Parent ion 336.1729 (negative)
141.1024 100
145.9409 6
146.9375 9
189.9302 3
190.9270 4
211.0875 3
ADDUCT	[M-H]-
FORMULA	C17H24FN3O3
PRECURSOR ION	C17H23FN3O3-
GROUPS	amide; urea; benzene ring; piperidine; aryl fluoride
SMILES	CCOc1ccc(CNC(=O)N2CCCC(C(=O)NC)C2)cc1F
INSTRUMENT	Orbitrap ID-X
COLLISION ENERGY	NCE 20
